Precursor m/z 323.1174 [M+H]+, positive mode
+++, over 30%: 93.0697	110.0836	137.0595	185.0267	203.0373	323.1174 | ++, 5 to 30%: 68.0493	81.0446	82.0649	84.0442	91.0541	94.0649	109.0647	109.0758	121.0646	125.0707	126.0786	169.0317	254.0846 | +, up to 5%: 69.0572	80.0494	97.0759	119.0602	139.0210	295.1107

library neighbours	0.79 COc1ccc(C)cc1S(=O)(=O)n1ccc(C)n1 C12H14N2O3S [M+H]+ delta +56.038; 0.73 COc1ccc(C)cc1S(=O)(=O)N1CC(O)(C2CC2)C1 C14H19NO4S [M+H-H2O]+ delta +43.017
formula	C14H18N4O3S
precursor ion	C14H19N4O3S+
fragments	254.0846 C12H16NO3S+, 185.0267 C8H9O3S+, 93.0697 C7H9+
rdbe	8
smiles	COc1ccc(C)cc1S(=O)(=O)N1CCC(n2ccnn2)C1
instrument	Orbitrap ID-X
collision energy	NCE 20
